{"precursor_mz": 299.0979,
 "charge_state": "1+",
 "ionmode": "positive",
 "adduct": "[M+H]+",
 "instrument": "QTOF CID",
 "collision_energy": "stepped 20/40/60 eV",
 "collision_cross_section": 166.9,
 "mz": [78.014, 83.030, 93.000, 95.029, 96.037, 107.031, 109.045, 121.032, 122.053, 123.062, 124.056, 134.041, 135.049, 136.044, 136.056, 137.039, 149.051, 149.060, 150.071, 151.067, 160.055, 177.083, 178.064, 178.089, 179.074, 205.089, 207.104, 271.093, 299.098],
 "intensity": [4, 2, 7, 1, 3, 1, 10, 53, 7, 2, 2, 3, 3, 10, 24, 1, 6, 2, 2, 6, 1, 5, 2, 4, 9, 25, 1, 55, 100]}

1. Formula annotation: C12H15FN4O2S
2. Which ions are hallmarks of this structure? 109.045 = fluorobenzyl
3. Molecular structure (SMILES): CCS(=O)(=O)CCn1nnc(-c2ccc(F)c(C)c2)n1
